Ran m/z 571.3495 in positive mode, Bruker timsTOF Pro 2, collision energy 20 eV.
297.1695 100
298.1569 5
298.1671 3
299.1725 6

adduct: [2M+Na]+
formula: C15H22N4O
precursor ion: C30H44N8NaO2+
